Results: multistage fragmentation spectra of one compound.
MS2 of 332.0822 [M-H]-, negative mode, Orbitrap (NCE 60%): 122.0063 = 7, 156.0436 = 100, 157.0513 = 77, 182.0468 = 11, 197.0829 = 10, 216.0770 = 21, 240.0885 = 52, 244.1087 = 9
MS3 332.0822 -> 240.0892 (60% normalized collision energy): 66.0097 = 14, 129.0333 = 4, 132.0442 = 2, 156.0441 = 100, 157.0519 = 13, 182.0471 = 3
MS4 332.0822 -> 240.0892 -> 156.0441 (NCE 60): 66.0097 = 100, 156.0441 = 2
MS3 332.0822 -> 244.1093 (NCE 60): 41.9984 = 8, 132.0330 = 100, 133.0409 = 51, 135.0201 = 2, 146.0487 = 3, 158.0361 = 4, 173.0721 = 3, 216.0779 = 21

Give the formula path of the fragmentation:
C14H14N5O3S- -(C2H4O2S)-> C12H10N5O- -(C4H6NO)-> C8H4N4-
What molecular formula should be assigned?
C14H15N5O3S
Proposed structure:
c1c(C(=O)NC2(C)CCC2)ccc2c1S(=O)(=O)Nc1ncnn1-2
